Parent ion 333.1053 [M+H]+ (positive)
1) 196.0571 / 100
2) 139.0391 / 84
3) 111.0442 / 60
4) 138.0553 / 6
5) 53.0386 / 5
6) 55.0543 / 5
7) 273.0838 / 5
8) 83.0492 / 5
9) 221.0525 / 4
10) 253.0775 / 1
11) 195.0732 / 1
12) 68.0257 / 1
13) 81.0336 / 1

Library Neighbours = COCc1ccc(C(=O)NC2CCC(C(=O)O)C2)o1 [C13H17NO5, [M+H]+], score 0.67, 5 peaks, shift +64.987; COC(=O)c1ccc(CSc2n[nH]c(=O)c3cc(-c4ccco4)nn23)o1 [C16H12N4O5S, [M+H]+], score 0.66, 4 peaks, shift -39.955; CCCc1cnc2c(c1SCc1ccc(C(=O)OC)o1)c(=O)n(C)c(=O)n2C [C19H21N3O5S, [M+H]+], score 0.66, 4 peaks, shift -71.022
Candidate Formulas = C10H20ClF2N4O2P (-0.1 ppm), C20H16N2OS (-0.9 ppm), C14H15F3N2O4 (-1.1 ppm), C17H14F2N2O3 (+2.3 ppm), C15H19F2O4P (-2.6 ppm); 39 CHNOPSFCl formulas within 5 ppm
Formula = C17H14F2N2O3
Precursor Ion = C17H15F2N2O3+
Class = Haloquinolines
Groups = amide, methoxy, benzene ring, pyridine, furan, aryl fluoride
Smiles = COCc1ccc(C(=O)Nc2cc(C)nc3c(F)cc(F)cc23)o1
Name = N-(6,8-difluoro-2-methylquinolin-4-yl)-5-(methoxymethyl)furan-2-carboxamide
Instrument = Orbitrap ID-X
Collision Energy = 45% (normalized)
